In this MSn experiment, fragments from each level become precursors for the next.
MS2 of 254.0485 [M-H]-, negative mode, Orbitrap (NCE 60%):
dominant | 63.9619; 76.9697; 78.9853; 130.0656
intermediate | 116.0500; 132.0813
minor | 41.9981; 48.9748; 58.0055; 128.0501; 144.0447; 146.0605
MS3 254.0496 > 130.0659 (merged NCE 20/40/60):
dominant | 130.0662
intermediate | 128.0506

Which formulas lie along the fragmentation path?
C11H12NO4S- -(C2H4O4S)-> C9H8N-
{"formula": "C11H13NO4S", "smiles": "c1cccc2c1N(S(C)(=O)=O)CC2CC(=O)O"}
